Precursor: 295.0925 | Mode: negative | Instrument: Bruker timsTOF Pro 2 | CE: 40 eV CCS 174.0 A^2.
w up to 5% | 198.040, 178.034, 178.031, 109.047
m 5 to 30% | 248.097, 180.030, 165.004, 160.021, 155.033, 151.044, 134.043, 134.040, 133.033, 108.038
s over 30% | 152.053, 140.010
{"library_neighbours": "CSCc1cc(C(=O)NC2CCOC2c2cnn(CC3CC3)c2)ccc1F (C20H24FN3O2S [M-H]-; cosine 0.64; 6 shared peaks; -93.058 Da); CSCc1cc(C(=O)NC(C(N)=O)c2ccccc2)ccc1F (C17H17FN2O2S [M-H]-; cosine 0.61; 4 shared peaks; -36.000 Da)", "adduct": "[M-H]-", "neutral_mass": "296.0995", "formula": "C14H17FN2O2S", "fragments": "248.097 C13H13FN2O2-; 180.030 C9H7FNS-; 155.033 C8H8FS-; 152.053 C8H7FNO-; 151.044 C8H6FNO-; 140.010 C7H5FS-; 134.040 C8H5FN-; 108.038 C7H5F-", "name": "4-fluoro-N-(1-methyl-5-oxopyrrolidin-3-yl)-3-[(methylsulfanyl)methyl]benzamide", "smiles": "CSCc1cc(C(=O)NC2CC(=O)N(C)C2)ccc1F"}
